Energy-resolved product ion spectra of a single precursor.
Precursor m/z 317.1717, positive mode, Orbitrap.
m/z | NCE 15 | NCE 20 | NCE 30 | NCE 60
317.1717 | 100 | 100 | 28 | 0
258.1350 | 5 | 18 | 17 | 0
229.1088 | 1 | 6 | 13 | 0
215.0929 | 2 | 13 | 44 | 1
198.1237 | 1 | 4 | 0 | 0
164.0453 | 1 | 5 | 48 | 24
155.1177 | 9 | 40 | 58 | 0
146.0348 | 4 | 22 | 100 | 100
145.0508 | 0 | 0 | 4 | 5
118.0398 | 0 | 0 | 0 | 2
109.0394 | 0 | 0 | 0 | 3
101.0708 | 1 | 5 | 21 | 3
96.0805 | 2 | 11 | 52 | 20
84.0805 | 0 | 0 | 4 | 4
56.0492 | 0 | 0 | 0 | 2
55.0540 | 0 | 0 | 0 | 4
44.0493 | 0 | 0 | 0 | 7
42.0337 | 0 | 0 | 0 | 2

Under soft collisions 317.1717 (C15H21N6O2+) leads; under hard collisions 146.0348 (C7H4N3O+) leads.
Q: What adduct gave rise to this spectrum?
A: [M+H]+
Q: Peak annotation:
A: 258.1350 C13H16N5O+, 229.1088 C12H13N4O+, 215.0929 C11H11N4O+, 155.1177 C8H15N2O+, 146.0348 C7H4N3O+, 101.0708 C4H9N2O+, 96.0805 C6H10N+
Q: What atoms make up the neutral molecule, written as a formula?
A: C15H20N6O2
Q: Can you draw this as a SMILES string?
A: c1cnc2c(C(=O)NC3CCN(CC(=O)NC)CC3)cnn2c1
